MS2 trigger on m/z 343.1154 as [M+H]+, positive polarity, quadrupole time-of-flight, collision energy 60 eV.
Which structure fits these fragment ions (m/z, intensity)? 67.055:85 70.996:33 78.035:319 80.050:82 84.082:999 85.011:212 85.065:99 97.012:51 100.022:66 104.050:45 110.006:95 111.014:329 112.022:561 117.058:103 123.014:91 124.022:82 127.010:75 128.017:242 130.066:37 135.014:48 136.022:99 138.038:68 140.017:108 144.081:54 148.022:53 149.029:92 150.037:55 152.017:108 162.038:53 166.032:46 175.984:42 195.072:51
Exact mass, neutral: 342.1072
The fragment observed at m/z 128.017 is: C5H6NOS+
What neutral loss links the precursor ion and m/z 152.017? C8H17NO2S
Formula: C15H22N2O3S2
Note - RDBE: 6
Does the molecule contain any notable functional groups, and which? sulfonamide; thioether; pyridine; piperidine
Annotation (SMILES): O=S(=O)(c1ccc(SCC2CCCO2)nc1)N1CCCCC1
Exam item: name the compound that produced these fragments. 2-{[(oxolan-2-yl)methyl]sulfanyl}-5-(piperidine-1-sulfonyl)pyridine
